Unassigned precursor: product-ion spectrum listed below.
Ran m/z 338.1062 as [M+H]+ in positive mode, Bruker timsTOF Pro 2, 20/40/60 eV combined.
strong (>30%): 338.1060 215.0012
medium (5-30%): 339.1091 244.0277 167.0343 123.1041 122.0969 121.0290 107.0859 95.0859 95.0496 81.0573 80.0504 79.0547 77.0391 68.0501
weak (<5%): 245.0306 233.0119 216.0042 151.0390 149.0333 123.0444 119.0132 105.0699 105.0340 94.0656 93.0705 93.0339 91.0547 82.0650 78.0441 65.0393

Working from [M+H]+: M = 338.1062 - 1.0073 = 337.0989 Da.
75 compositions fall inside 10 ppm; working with C16H19NO5S (+1.6 ppm; RDBE 8).
Annotated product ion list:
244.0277 C9H10NO5S+, loss of C7H10
215.0012 C8H7O5S+, loss of C8H13N
122.0969 C8H12N+, loss of C8H8O5S
121.0290 C7H5O2+, loss of C9H15NO3S
95.0859 C7H11+, loss of C9H9NO5S
80.0504 C5H6N+, loss of C11H14O5S
79.0547 C6H7+, loss of C10H13NO5S
77.0391 C6H5+, loss of C10H15NO5S; phenyl
68.0501 C4H6N+, loss of C12H14O5S
Verdict: COc1ccc(C(=O)O)cc1S(=O)(=O)N1CC2CC=CCC2C1 (formula C16H19NO5S).
